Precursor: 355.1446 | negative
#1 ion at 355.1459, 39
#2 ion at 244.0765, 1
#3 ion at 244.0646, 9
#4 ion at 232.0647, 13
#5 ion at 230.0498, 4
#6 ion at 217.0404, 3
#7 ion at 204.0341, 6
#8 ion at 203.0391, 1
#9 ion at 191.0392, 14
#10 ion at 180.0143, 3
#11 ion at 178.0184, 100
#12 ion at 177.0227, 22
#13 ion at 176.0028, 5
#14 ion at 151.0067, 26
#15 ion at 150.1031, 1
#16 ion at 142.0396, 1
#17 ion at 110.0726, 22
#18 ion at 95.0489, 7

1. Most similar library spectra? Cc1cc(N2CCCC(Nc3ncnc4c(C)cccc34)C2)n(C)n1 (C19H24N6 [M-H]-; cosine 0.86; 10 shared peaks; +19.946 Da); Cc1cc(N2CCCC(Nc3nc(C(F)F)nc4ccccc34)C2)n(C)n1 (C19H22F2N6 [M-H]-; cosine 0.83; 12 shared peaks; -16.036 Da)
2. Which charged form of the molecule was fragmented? [M-H]-
3. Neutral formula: C18H21ClN6
4. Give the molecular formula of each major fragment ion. 244.0646 C13H11ClN3-, 232.0647 C12H11ClN3-, 204.0341 C10H7ClN3-, 191.0392 C10H8ClN2-, 178.0184 C8H5ClN3-, 177.0227 C9H6ClN2-, 110.0726 C5H8N3-, 95.0489 C4H5N3-
5. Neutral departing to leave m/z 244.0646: C5H9N3
6. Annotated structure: Cc1cc(N2CCCC(Nc3ncnc4cc(Cl)ccc34)C2)n(C)n1
7. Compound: 7-chloro-N-[1-(1,3-dimethyl-1H-pyrazol-5-yl)piperidin-3-yl]quinazolin-4-amine
8. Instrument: Bruker timsTOF Pro 2
9. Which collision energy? 40 eV
10. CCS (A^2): 189.9
